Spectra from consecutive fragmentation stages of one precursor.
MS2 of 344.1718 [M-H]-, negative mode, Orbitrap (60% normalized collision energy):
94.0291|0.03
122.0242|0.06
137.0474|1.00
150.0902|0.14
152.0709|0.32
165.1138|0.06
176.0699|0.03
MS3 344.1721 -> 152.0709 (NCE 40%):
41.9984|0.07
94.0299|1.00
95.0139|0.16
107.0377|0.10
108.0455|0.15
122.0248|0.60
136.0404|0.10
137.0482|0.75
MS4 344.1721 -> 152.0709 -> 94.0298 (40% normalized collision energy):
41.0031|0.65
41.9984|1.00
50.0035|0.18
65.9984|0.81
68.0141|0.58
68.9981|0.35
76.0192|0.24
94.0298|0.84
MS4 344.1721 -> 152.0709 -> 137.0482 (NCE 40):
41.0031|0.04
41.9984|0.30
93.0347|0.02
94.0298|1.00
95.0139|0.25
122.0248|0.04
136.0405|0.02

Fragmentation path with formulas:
C17H22N5O3- -(C9H12N4O)-> C8H10NO2- -(C3H6O)-> C5H4NO-
C17H22N5O3- -(C9H12N4O)-> C8H10NO2- -(CH3)-> C7H7NO2-
Empirical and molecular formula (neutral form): C17H23N5O3. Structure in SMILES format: COc1cc(NC(=O)Nc2c(C)nc(N(C)C)nc2C)cc(OC)c1.
